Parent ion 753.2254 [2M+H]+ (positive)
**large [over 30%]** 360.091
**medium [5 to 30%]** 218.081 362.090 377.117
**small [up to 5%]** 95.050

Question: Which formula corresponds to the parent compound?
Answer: C18H20N2O5S
Question: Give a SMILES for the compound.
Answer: NC(=O)C1CCCC1NC(=O)c1ccc(CS(=O)(=O)c2ccccc2)o1
Question: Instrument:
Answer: Bruker timsTOF Pro 2
Question: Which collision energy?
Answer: 40 eV
Question: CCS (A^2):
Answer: 258.1
